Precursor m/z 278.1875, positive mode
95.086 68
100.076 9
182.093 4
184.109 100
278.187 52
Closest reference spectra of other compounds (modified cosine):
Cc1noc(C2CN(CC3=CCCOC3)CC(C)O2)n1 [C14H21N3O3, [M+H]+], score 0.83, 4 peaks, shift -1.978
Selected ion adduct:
[M+H]+
Formula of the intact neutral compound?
C15H23N3O2
Structure, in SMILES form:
Cc1noc(C2CN(CC3=CCCCC3)CC(C)O2)n1
Instrument:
Bruker timsTOF Pro 2
Which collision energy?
20 eV
